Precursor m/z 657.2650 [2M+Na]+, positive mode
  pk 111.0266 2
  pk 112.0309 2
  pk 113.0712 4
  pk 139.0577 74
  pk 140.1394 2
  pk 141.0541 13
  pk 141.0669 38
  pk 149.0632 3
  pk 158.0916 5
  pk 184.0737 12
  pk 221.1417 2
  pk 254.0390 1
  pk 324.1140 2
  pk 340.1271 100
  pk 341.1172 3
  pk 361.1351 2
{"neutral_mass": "317.1376", "formula": "C16H19N3O4", "fragments": "340.1271 C16H19N3NaO4+; 184.0737 C10H11NNaO+; 113.0712 C5H9N2O+", "rdbe": "9", "smiles": "c1c(OCC)cccc1C(=O)N1CCOCC1c1nnc(C)o1", "instrument": "Bruker timsTOF Pro 2", "collision_energy": "60 eV", "ccs": "254.8"}
